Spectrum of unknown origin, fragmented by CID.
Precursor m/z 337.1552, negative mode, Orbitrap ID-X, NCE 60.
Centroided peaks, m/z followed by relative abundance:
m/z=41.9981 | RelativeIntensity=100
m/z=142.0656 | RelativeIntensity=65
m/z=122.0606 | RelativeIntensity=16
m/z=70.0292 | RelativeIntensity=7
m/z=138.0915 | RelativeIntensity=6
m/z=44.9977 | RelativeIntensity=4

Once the [M-H]- adduct is accounted for, M = 337.1552 + 1.0073 = 338.1625 Da.
23 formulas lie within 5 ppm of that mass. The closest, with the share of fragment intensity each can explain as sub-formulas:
C15H23ClN6O +0.9 ppm, 98%
C14H23N6O2P +1.4 ppm, 100%
C20H22N2O3 -1.7 ppm, 100%
C13H19FN8O2 +2.9 ppm, 100%
C13H22N8OS -3.7 ppm, 98%
Candidate C20H22N2O3 preferred (-1.7 ppm, RDBE 11); candidates such as C14H23N6O2P achieve the same coverage only with more heteroatom kinds.
Proposed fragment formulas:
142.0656 C10H8N-, loss of C10H13NO3
138.0915 C8H12NO-, loss of C12H9NO2
122.0606 C7H8NO-, loss of C13H13NO2
70.0292 C3H4NO-, loss of C17H17NO2
44.9977 CHO2-, loss of C19H20N2O
41.9981 CNO-, loss of C19H21NO2; cyanate
The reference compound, O=C(O)C12CCC(C(=O)NCCc3cnc4ccccc4c3)(CC1)C2, has the formula C20H22N2O3.
